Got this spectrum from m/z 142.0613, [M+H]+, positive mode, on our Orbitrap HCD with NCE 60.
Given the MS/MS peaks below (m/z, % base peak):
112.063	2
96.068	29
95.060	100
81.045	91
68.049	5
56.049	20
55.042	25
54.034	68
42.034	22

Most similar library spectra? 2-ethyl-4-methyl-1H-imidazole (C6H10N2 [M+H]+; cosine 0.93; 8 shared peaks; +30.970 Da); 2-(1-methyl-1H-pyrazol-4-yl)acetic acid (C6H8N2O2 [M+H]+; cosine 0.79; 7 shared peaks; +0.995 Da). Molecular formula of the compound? C5H7N3O2. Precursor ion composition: C5H8N3O2+. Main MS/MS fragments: 96.068 C5H8N2+, 95.060 C5H7N2+, 81.045 C4H5N2+. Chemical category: Organoheterocyclic compounds > Azoles > Imidazoles. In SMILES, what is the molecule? Cc1ncc([N+](=O)[O-])n1C. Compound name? dimetridazole.
